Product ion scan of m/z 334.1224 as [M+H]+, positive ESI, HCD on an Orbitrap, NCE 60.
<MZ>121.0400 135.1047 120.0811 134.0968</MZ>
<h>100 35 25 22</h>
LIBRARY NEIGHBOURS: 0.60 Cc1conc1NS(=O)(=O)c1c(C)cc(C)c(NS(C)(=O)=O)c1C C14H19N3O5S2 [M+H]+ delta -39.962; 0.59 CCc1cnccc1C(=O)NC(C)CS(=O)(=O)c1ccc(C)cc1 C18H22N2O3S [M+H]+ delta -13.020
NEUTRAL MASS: 333.1147
FORMULA: C16H19N3O3S
RDBE: 9
SMILES: Cc1ccc(C)c(N(CC(=O)Nc2cccnc2)S(C)(=O)=O)c1
